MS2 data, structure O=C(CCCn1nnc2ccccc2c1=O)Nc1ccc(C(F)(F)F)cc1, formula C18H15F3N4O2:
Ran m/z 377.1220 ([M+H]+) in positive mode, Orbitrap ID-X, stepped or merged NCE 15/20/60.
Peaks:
high: 230.0787 [C11H11F3NO+]	229.0948	160.0367 [C7H5F3N+] | mid: 188.0705	188.0317 [C8H5F3NO+]	212.0684 [C11H9F3N+]	145.0259 [C7H4F3+]	173.0322	68.0493 [C4H6N+]	121.0282 | low: 140.0305 [C7H4F2N+]	143.0730
